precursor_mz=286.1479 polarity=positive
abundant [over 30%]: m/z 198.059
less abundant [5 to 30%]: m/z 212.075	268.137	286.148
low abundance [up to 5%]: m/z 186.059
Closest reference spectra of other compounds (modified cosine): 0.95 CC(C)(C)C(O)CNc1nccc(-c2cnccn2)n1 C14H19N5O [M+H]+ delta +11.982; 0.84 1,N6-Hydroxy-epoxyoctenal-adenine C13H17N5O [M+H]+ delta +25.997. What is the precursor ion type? [M+H]+. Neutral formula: C14H23NO3S. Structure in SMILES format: C(C)(C)(C)C(O)CNc1ccccc1S(=O)(=O)CC. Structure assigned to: 1-{[2-(ethanesulfonyl)phenyl]amino}-3,3-dimethylbutan-2-ol. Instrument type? Bruker timsTOF Pro 2. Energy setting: 20 eV. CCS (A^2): 166.0.
